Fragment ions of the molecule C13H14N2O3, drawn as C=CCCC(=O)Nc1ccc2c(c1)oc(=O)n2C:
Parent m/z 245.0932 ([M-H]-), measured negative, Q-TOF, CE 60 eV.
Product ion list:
```text
77.0164:0.19
119.0257:0.60
120.0342:0.26
132.0095:0.27
148.0278:0.85
159.0198:0.10
175.0139:1.00
```
